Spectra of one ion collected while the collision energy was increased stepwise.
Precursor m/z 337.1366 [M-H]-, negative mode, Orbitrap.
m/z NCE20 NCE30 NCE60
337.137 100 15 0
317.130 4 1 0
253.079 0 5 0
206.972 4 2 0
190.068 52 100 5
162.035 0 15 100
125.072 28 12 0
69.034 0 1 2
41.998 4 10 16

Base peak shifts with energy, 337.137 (C17H19F2N2O3-) first, then 162.035 (C9H5FNO-) at the top of the ramp.
formula	C17H20F2N2O3
smiles	NC(=O)C1(O)CCN(C(=O)C2(c3ccc(F)cc3F)CCC2)CC1
